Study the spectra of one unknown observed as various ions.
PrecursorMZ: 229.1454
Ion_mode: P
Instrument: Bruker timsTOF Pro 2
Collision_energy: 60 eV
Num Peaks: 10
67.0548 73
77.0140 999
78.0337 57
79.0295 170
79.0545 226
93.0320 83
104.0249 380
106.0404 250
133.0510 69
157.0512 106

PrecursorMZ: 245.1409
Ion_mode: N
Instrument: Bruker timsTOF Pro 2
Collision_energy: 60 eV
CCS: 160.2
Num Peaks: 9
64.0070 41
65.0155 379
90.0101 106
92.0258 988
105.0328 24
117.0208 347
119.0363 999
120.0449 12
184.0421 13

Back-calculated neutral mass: 246.1487 from 229.1454 as [M+H-H2O]+; 246.1482 from 245.1409 as [M-H]-.
Suggest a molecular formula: C13H18N4O. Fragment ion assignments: from the [M-H]- precursor, 119.0363 C5H3N4-, 117.0208 C5HN4-, 92.0258 C4H2N3-, 90.0101 C4N3-. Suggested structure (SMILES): CC(C)C(O)C1(CNc2cnc(C#N)cn2)CC1.
